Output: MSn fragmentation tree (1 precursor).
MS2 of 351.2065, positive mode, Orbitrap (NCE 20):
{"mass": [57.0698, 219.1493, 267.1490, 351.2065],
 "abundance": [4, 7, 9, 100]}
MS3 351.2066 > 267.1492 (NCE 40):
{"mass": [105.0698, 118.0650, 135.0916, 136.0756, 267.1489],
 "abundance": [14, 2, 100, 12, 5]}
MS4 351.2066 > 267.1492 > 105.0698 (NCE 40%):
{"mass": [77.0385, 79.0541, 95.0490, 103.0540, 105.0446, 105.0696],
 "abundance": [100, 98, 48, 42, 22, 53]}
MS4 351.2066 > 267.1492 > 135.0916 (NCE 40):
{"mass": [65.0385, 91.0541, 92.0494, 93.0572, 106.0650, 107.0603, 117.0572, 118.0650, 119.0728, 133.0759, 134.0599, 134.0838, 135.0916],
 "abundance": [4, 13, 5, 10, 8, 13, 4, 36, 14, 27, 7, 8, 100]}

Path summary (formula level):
C22H27N2O2+ -(C5H8O)-> C17H19N2O+ -(C9H10N2O)-> C8H9+
C22H27N2O2+ -(C5H8O)-> C17H19N2O+ -(C9H8O)-> C8H11N2+
{"adduct": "[M+H]+", "formula": "C22H26N2O2", "smiles": "Cc1cccc(CC(=O)Nc2ccc3c(c2)N(C(=O)C(C)(C)C)CC3)c1"}
